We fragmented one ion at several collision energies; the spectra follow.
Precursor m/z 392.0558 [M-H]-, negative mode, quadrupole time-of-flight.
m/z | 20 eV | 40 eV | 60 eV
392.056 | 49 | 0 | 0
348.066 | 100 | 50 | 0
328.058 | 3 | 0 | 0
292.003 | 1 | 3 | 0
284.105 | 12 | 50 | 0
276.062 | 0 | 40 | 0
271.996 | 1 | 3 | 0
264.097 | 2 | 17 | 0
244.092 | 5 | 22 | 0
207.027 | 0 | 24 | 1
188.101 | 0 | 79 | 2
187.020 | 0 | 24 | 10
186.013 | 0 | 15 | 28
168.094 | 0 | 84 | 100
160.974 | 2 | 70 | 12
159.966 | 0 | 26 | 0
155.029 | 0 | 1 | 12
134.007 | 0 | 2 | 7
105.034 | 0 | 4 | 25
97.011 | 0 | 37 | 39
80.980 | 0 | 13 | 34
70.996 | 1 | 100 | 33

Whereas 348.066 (C13H16F2N3O2S2-) is the most intense fragment under gentle conditions, 168.094 (C8H11FN3-) prevails under harsh ones.
Q: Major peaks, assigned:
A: 348.066 C13H16F2N3O2S2-, 188.101 C8H12F2N3-, 168.094 C8H11FN3-, 160.974 C5H5O2S2-, 80.980 C4HS-
Q: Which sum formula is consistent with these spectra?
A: C14H17F2N3O4S2
Q: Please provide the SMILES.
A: Cc1cc(S(=O)(=O)Nc2cn(CC(C)C)nc2C(F)F)sc1C(=O)O
